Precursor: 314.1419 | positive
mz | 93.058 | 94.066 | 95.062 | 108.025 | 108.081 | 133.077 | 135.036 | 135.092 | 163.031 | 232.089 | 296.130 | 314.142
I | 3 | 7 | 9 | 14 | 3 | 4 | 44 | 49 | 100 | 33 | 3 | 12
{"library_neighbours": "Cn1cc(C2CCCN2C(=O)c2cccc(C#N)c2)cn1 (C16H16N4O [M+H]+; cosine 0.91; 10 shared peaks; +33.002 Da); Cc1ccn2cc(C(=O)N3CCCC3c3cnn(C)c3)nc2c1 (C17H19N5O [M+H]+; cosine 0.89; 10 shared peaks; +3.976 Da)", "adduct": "[M+H]+", "candidate_formulas": "C16H16FN5O (+2.3 ppm), C13H26ClFNO2P (-8.8 ppm), C10H21ClFN5O3 (+9.4 ppm); 33 CHNOPSFCl formulas within 10 ppm", "formula": "C16H16FN5O", "fragments": "232.089 C12H11FN3O+; 163.031 C8H4FN2O+; 135.036 C7H4FN2+", "smiles": "Cn1cc(C2CCCN2C(=O)c2cc(F)cc3[nH]cnc23)cn1", "name": "6-fluoro-4-[2-(1-methyl-1H-pyrazol-4-yl)pyrrolidine-1-carbonyl]-1H-1,3-benzodiazole", "instrument": "Bruker timsTOF Pro 2", "collision_energy": "20/40/60 eV combined", "ccs": "170.3"}
